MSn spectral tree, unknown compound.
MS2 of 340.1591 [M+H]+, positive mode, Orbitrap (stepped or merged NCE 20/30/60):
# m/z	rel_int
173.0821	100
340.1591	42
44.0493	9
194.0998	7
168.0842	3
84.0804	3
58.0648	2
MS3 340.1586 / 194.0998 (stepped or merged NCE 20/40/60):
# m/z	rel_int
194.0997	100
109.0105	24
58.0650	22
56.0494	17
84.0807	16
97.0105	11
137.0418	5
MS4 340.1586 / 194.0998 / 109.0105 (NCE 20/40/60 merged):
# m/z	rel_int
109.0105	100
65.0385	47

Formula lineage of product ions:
C18H22N5S+, minus C7H6N4 gives C11H16NS+, minus C5H11N gives C6H5S+
FORMULA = C18H21N5S
SMILES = c1csc(C2CCN(CCNc3ncnc4cnccc34)CC2)c1
